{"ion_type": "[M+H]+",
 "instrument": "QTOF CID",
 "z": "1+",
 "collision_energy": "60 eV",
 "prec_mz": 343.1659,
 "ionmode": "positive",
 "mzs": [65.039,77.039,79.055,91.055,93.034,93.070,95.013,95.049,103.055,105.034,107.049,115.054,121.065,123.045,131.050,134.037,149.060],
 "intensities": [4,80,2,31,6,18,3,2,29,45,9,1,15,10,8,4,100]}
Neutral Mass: 342.1580
Precursor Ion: C19H23N2O4+
Fragments: 149.060 C9H9O2+; 105.034 C7H5O+; 103.055 C8H7+; 91.055 C7H7+; 77.039 C6H5+
Diagnostic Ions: 91.055 = benzyl/tropylium; 77.039 = phenyl
Formula: C19H22N2O4
Rdbe: 10
Groups: amide; secondary amine; benzene ring; piperidine; furan
Smiles: O=C(c1ccoc1)N1CCC(NCc2cccc3c2OCCO3)CC1
